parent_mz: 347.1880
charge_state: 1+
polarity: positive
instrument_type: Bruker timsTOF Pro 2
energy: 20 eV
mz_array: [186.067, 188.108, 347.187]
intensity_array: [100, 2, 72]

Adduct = [M+H]+
Formula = C21H22N4O
Smiles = Cc1cc(C)c2c(c1)CCN(C(=O)c1cnn(-c3ccccn3)c1C)C2
